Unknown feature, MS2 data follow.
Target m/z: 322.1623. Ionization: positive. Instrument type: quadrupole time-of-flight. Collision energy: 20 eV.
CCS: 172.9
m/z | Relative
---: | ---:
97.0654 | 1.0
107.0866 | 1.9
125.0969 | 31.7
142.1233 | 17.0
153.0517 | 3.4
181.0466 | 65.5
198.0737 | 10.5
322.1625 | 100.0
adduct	[M+H]+
precursor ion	C18H22F2NO2+
formula	C18H21F2NO2
groups	amide; benzene ring; aryl fluoride
smiles	CC1(C)C(NC(=O)C2CC2c2c(F)cccc2F)C2CCOC21
